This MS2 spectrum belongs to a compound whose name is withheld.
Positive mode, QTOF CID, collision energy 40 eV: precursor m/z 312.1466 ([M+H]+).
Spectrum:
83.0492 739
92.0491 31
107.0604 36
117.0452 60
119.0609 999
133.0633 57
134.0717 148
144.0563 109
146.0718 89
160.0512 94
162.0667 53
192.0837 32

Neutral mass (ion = [M+H]+): 312.1466 - 1.0073 = 311.1393 Da.
formula_candidates=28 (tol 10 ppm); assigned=C16H17N5O2; error=+3.5 ppm; rdbe=11
Main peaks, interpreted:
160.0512 C8H6N3O+, loss of C8H12N2O
146.0718 C8H8N3+, loss of C8H10N2O2
144.0563 C8H6N3+, loss of C8H12N2O2
134.0717 C7H8N3+, loss of C9H10N2O2
119.0609 C7H7N2+, loss of C9H11N3O2
117.0452 C7H5N2+, loss of C9H13N3O2
83.0492 C5H7O+, loss of C11H11N5O
Fragment-to-structure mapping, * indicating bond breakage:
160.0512 *c1nc(-c2cccnc2C)no1
119.0609 *CCC(*)Cn1cccn1
83.0492 *CC1CCOC1*
The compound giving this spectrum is 2-methyl-3-{5-[(2S,3S)-3-[(1H-pyrazol-1-yl)methyl]oxolan-2-yl]-1,2,4-oxadiazol-3-yl}pyridine, C16H17N5O2, SMILES C1(Cn2cccn2)CCOC1c1nc(-c2cccnc2C)no1.
FYI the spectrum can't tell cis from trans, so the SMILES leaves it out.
